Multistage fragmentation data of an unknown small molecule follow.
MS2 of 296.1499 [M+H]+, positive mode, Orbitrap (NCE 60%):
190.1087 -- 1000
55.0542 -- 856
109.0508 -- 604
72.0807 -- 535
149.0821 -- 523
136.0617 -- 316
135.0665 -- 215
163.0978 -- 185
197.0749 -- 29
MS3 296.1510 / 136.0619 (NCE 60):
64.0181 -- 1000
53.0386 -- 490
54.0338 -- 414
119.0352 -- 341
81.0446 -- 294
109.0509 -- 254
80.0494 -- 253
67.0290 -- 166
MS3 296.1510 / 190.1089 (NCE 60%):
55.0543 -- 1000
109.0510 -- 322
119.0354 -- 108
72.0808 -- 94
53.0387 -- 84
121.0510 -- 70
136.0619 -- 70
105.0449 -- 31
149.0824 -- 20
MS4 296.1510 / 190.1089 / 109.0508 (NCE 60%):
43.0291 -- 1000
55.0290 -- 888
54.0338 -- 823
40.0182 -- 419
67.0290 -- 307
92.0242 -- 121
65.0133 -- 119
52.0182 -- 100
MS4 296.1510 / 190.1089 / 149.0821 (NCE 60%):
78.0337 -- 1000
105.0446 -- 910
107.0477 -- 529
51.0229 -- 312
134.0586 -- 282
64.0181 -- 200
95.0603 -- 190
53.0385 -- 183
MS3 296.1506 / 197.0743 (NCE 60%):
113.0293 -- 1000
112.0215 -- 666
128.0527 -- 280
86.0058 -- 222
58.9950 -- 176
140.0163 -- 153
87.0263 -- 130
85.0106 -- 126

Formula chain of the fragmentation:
C16H18N5O+, minus C11H12O gives C5H6N5+
C16H18N5O+, minus C7H6O gives C9H12N5+, minus C2H3N gives C7H9N4+
Formula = C16H17N5O
Name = 2,2-dimethyl-4-{1H-pyrazolo[3,4-d]pyrimidin-4-yl}-2,3,4,5-tetrahydro-1,4-benzoxazepine
Smiles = CC1(C)CN(c2ncnc3[nH]ncc23)Cc2ccccc2O1
